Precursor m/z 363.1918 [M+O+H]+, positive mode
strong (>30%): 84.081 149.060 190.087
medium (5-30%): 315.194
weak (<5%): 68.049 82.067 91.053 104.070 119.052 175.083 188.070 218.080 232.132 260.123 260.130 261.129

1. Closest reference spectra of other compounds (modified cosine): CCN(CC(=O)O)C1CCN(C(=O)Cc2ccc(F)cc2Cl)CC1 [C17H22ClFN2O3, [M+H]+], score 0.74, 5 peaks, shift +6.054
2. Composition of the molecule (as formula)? C19H26N2O4
3. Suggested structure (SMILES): CC(C(=O)N1CCC(N2CCC(O)C2)CC1)c1ccc2c(c1)OCO2
4. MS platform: Bruker timsTOF Pro 2
5. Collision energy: 40 eV
6. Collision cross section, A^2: 180.5
